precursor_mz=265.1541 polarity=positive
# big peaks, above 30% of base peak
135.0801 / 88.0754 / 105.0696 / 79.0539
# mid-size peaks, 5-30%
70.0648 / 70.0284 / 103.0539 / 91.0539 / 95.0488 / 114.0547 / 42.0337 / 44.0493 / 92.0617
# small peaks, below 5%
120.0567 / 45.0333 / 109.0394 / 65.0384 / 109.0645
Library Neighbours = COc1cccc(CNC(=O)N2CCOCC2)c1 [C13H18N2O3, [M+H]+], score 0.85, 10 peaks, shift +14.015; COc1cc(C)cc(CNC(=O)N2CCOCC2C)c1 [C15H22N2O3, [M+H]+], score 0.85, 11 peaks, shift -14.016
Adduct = [M+H]+
Candidate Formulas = C9H21ClN6O (+1.1 ppm), C14H20N2O3 (-2.2 ppm), C14H23ClF2 (+4.5 ppm); 7 CHNOPSFCl formulas within 5 ppm
Formula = C14H20N2O3
Precursor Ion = C14H21N2O3+
Groups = methoxy; urea; benzene ring; morpholine
Smiles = COc1cc(C)cc(CNC(=O)N2CCOCC2)c1
Instrument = Orbitrap ID-X
Collision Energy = NCE 60
